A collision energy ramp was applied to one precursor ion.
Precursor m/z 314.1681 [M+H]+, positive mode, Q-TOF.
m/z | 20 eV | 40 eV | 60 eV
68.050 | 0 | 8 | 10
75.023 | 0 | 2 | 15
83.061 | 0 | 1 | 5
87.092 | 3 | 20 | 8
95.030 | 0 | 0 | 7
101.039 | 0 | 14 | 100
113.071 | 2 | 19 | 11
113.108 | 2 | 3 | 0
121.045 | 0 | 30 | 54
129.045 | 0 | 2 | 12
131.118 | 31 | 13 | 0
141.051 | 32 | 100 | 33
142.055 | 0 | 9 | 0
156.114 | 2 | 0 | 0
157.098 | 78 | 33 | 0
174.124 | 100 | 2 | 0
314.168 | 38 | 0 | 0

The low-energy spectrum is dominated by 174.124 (C7H16N3O2+), the high-energy spectrum by 101.039 (C8H5+).
- Exercise: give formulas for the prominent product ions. 174.124 C7H16N3O2+; 157.098 C7H13N2O2+; 141.051 C8H7F2+; 131.118 C6H15N2O+; 121.045 C8H6F+; 113.071 C5H9N2O+; 101.039 C8H5+; 87.092 C4H11N2+
- Which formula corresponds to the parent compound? C15H21F2N3O2
- Which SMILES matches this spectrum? N1(C(=O)NC(C)c2ccc(F)cc2F)CC(O)C(N(C)C)C1
